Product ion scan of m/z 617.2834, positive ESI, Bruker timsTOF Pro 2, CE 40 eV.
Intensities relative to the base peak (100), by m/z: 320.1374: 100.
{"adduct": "[2M+Na]+", "neutral_mass": "297.1477", "formula": "C17H19N3O2"}
